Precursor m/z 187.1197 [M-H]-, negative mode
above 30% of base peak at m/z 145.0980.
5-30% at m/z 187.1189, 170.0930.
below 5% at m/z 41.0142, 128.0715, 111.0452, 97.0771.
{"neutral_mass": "188.1273", "candidate_formulas": "C7H16N4O2 (-1.9 ppm)", "formula": "C7H16N4O2", "neutral_losses": "H3N (ammonia) to 170.0930", "class": "Carboxylic acids and derivatives / Amino acids, peptides, and analogues", "np_class": "Amino acids and Peptides > Small peptides > Aminoacids", "smiles": "C(N)(N)=NCCCCC(N)C(=O)O", "name": "L-Homoarginine", "main_genus": "Lathyrus", "instrument": "Orbitrap ID-X, MSn scans merged into one pseudo-MS2", "collision_energy": "stepped or merged NCE 20/30/40/60"}
